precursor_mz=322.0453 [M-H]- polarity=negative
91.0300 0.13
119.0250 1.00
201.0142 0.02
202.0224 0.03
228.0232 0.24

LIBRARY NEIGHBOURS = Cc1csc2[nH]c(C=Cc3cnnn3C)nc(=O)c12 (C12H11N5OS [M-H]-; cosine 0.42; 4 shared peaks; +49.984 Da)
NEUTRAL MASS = 323.0540
FORMULA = C14H11F2N3O2S
FRAGMENTS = 228.0232 C11H6N3OS-
RDBE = 10
GROUPS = pyridine; thiophene; pyrimidine
SMILES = c1cc(-c2nc3scc(C)c3c(=O)[nH]2)ncc1OCC(F)F
INSTRUMENT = Bruker timsTOF Pro 2
COLLISION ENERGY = 60 eV
CCS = 176.7
